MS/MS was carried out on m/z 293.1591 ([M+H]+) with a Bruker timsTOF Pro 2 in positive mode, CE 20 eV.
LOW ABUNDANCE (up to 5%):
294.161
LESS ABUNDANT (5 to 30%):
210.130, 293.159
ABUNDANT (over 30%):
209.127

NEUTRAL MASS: 292.1511
FORMULA: C12H19F3N4O
PRECURSOR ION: C12H20F3N4O+
RDBE: 4
GROUPS: tertiary amine; piperazine; trifluoromethyl
SMILES: C(F)(F)(F)CN1CCN(Cc2nc(C)no2)C(C)(C)C1
NAME: 2,2-dimethyl-1-[(3-methyl-1,2,4-oxadiazol-5-yl)methyl]-4-(2,2,2-trifluoroethyl)piperazine
